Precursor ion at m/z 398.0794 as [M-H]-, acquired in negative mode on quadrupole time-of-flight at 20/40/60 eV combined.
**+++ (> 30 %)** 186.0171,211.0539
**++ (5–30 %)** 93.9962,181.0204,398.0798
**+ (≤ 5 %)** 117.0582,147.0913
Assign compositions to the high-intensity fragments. 211.0539 C9H11N2O2S-, 186.0171 C8H3F3NO-, 117.0582 C8H7N-, 93.9962 CH4NO2S-. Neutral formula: C17H16F3N3O3S. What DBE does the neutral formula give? 10. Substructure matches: amide; sulfonamide; benzene ring; pyridine; trifluoromethyl. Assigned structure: CNS(=O)(=O)c1ccc2c(c1)N(C(=O)Cc1cccc(C(F)(F)F)n1)CC2.
